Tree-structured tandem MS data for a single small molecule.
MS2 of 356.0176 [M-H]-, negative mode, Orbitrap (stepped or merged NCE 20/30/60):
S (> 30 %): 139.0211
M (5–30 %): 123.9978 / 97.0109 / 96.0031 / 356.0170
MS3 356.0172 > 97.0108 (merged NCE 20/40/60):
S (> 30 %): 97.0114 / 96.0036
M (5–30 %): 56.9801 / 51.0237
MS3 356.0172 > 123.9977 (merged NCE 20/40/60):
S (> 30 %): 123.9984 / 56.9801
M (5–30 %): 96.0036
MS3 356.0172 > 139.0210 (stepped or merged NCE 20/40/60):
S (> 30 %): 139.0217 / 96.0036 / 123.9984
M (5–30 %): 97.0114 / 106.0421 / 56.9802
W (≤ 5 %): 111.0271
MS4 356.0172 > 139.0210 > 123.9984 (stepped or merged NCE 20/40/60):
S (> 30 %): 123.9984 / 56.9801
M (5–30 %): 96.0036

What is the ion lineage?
C15H15ClNO3S2- -(C10H10ClNO3S)-> C5H5S-
FORMULA: C15H16ClNO3S2
SMILES: CC(=O)c1ccc(CCNS(=O)(=O)c2cccc(Cl)c2C)s1
